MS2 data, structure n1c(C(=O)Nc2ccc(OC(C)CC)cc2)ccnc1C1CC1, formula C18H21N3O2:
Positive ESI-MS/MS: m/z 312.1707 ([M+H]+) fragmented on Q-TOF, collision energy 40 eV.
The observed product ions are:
92.0499=81 C6H6N+, 109.0525=108 C6H7NO+, 119.0606=999 C7H7N2+, 121.0747=53 C7H9N2+, 161.0713=53, 172.0396=52, 189.0662=79, 228.1135=113 C13H14N3O+, 238.0978=555 C14H12N3O+, 256.1084=82 C14H14N3O2+
CCS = 191.0
